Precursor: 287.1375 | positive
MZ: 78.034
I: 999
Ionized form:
[M+H]+
Possible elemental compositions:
C9H23FN4OS2 (+1.7 ppm), C14H17F3N2O (+3.2 ppm), C17H16F2N2 (+7.2 ppm); 30 CHNOPSFCl formulas within 10 ppm
Formula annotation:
C14H17F3N2O
Formula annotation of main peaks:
78.034 C5H4N+
Resolved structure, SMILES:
CCCC1(C(F)(F)F)CCCN1C(=O)c1ccccn1
Record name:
2-[2-propyl-2-(trifluoromethyl)pyrrolidine-1-carbonyl]pyridine
MS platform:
Bruker timsTOF Pro 2
Energy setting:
60 eV
CCS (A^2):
160.8
